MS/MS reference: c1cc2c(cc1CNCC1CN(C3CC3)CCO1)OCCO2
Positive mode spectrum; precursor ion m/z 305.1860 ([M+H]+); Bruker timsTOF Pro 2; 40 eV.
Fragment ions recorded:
77.0392 3
105.0344 2
121.0657 6
123.0451 7
149.0606 100
Ion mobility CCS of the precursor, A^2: 175.0
